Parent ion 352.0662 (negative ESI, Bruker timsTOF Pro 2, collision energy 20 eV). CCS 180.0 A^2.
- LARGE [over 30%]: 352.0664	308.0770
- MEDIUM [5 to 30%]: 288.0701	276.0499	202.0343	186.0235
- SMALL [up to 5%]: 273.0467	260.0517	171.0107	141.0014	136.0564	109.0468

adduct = [M-H]-
neutral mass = 353.0733
formula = C16H16FNO5S
precursor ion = C16H15FNO5S-
fragments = 308.0770 C15H15FNO3S-, 202.0343 C8H9FNO2S-, 186.0235 C7H8NO3S-
smiles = c1(S(=O)(=O)NCCc2ccc(F)cc2)cc(C(=O)O)ccc1OC
